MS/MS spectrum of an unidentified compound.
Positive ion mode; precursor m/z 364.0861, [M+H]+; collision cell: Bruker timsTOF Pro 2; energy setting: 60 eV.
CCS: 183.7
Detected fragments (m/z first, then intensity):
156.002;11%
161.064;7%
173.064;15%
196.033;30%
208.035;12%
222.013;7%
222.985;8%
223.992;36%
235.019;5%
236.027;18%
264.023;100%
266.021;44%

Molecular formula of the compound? C17H15ClFN3O3. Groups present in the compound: amide; benzene ring; pyridine; aryl fluoride; aryl chloride. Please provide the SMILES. NC(=O)C1(NC(=O)c2cn(C3CC3)c3cc(Cl)c(F)cc3c2=O)CC1.
